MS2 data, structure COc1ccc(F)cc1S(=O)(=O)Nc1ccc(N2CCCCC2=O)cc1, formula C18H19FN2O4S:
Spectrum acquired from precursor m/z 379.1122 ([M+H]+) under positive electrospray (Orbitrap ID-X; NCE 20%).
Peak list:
strong (>30%): 190.1099 379.1122
medium (5-30%): 189.1022 205.1335
